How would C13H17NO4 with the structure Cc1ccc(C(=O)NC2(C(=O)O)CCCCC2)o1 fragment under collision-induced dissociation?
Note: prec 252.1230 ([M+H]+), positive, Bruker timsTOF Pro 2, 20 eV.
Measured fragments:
M/Z = 98.0977 109.0293 126.0564 206.1182
Int. = 53 484 21 1000
label = [C6H12N+] [C6H5O2+] [C6H8NO2+] [C12H16NO2+]
CCS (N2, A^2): 152.9
